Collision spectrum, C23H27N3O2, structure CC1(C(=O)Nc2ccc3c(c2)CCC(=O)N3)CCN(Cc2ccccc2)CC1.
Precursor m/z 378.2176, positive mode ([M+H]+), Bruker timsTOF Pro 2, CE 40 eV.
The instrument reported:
91.055 <100> <C7H7+>
96.082 <18> <C6H10N+>
98.097 <12> <C6H12N+>
126.092 <6> <C7H12NO+>
162.080 <9> <C9H10N2O+>
188.144 <6> <C13H18N+>
216.139 <3> <C14H18NO+>
231.114 <3> <C13H15N2O2+>
271.144 <7> <C16H19N2O2+>
378.219 <12> <C23H28N3O2+>
